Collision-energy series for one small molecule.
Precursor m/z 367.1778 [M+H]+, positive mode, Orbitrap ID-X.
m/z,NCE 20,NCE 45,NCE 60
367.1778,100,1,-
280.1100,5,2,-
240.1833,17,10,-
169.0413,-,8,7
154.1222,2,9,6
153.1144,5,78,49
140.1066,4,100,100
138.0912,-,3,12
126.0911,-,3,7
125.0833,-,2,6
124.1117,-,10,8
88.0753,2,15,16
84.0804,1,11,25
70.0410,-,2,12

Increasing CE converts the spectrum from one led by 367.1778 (C19H28ClN2O3+) to one led by 140.1066 (C8H14NO+).
FRAGMENTS: 240.1833 C13H24N2O2+, 153.1144 C9H15NO+, 140.1066 C8H14NO+, 138.0912 C8H12NO+, 88.0753 C4H10NO+, 84.0804 C5H10N+, 70.0410 C4H6O+
FORMULA: C19H27ClN2O3
SMILES: CC(C)(Oc1ccc(Cl)cc1)C(=O)NCC1(N2CCOCC2)CCC1
